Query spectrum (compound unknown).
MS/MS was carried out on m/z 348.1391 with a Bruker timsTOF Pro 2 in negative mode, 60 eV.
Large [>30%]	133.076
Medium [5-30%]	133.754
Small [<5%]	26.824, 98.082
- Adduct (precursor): [M-H]-
- Exact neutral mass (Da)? 349.1460
- Any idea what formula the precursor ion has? C17H22N3O3S-
- What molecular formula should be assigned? C17H23N3O3S
- Double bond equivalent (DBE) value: 8
- Functional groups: sulfonamide, benzene ring, pyrazole
- What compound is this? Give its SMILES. Cc1nn(C)cc1C(C)NS(=O)(=O)CCc1ccc2c(c1)CCO2
- Chemical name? 2-(2,3-dihydro-1-benzofuran-5-yl)-N-[1-(1,3-dimethyl-1H-pyrazol-4-yl)ethyl]ethane-1-sulfonamide
